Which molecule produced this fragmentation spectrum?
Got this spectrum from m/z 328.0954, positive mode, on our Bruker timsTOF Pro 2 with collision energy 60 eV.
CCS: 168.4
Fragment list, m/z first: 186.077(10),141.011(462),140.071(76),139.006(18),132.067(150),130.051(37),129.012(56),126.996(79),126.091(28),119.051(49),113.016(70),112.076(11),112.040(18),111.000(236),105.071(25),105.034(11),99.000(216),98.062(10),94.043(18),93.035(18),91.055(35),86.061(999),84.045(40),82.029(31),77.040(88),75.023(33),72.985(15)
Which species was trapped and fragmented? [M+H]+. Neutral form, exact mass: 327.0874. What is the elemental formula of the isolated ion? C15H19ClNO5+. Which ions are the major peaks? 141.011 C7H6ClO+; 132.067 C5H10NO3+; 111.000 C6H4Cl+; 99.000 C5H4Cl+; 86.061 C4H8NO+. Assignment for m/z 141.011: C7H6ClO+. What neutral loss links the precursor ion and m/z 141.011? C8H13NO4. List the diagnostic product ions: 77.040 = phenyl. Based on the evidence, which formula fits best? C15H18ClNO5. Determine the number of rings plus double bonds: 7. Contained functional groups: carboxylic acid, amide, benzene ring, morpholine, aryl chloride. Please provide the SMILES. CCC(Oc1ccccc1Cl)C(=O)N1CCOC(C(=O)O)C1.
